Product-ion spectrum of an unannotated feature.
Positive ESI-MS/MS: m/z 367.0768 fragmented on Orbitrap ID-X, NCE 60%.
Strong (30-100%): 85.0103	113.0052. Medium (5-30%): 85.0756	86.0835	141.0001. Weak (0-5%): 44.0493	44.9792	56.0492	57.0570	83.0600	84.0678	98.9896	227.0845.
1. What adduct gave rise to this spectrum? [M+H]+
2. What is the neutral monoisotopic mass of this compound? 366.0708
3. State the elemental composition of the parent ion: C16H19N2O4S2+
4. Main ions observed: 141.0001 C6H5O2S+; 113.0052 C5H5OS+; 86.0835 C4H10N2+; 85.0756 C4H9N2+; 85.0103 C4H5S+
5. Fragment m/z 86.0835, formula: C4H10N2+
6. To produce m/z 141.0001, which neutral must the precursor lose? C10H14N2O2S
7. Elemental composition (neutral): C16H18N2O4S2
8. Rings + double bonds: 9
9. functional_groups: carboxylic acid, tertiary amine, sulfonamide, benzene ring, piperazine, thiophene
10. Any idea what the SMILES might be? O=C(O)C(c1ccsc1)N1CCN(S(=O)(=O)c2ccccc2)CC1
